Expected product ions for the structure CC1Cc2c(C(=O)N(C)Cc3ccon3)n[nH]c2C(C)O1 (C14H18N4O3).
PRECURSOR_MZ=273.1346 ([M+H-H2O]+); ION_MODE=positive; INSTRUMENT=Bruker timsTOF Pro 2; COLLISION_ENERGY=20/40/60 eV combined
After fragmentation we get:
mz_values = [77.0387, 79.0544, 106.0658, 116.0510, 118.0529, 133.0763, 161.0717, 179.0846, 273.1340];
intensity_values = [15, 14, 11, 3, 9, 9, 100, 3, 9];
ion = ["", "", "", "C8H6N+", "C7H6N2+", "C8H9N2+", "C9H9N2O+", "", "C14H17N4O2+"]
CCS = 161.0
